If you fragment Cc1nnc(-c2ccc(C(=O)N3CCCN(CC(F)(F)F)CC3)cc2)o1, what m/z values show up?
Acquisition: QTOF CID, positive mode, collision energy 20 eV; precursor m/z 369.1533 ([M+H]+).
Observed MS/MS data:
166.0843 (12), 181.0948 (3), 187.0509 (100), 194.0790 (6), 244.1085 (9), 326.1118 (2), 369.1544 (80)
